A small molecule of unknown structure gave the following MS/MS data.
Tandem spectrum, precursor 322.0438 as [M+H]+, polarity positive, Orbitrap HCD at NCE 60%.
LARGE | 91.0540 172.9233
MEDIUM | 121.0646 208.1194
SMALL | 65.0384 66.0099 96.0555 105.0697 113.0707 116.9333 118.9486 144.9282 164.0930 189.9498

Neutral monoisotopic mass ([M+H]+): 322.0438 - 1.0073 = 321.0365 Da
The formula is C15H16BrNO2 (+0.3 ppm, RDBE 8).
Going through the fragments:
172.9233 C5H2BrO2+, loss of C10H15N
116.9333 C3H2Br+, loss of C12H15NO2
91.0540 C7H7+, loss of C8H10BrNO2; benzyl/tropylium
Q: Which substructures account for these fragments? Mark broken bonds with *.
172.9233 *C(=O)c1ccc(Br)o1
91.0540 *Cc1ccccc1
Assigned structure O=C(NCCCCc1ccccc1)c1ccc(Br)o1; molecular formula C15H16BrNO2.
